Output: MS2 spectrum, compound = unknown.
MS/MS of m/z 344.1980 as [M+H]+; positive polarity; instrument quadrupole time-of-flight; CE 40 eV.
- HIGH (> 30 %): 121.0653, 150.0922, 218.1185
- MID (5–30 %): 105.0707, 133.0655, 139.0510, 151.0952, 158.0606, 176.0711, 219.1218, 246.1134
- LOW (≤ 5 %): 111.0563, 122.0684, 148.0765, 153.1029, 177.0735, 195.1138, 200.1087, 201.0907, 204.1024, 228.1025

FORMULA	C19H25N3O3
SMILES	CC(C)(C)c1noc(CCCC(=O)N2CCc3ccc(O)cc3C2)n1
